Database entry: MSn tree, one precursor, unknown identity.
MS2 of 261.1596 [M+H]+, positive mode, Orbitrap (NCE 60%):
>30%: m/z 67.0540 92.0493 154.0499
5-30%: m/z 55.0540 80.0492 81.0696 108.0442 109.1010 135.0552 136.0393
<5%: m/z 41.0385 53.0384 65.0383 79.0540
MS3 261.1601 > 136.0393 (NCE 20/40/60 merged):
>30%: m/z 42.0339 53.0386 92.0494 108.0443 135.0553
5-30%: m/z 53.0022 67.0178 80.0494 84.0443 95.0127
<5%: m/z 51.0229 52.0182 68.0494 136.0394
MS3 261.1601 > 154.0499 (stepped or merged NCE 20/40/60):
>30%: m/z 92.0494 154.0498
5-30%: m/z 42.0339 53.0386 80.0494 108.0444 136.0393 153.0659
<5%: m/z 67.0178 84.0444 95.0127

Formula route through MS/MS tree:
C15H21N2O2+ -(C8H15N)-> C7H6NO2+
FORMULA: C15H20N2O2
SMILES: Cn1ccc(=O)c(C(=O)NC2CCCC3(CC3)C2)c1
